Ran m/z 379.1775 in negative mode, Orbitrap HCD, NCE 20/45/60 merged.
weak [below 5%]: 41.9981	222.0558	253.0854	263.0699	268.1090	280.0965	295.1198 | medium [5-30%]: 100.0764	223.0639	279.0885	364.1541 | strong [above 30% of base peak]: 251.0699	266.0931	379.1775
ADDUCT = [M-H]-
PRECURSOR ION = C21H23N4O3-
NEUTRAL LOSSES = CH3 (a methyl radical) to 364.1541
DIAGNOSTIC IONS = 41.9981 = cyanate
FORMULA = C21H24N4O3
SMILES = COc1ccc(-c2cc3nc4c(c(=O)n3[nH]2)CN(C(=O)CC(C)C)CC4)cc1
